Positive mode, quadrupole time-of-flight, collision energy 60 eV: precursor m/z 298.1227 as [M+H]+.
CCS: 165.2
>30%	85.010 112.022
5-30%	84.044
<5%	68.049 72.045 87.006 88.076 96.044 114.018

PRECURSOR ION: C13H20N3O3S+
FORMULA: C13H19N3O3S
SMILES: C(=O)(C1CCC(=O)N1)N(CCOC)Cc1scnc1C
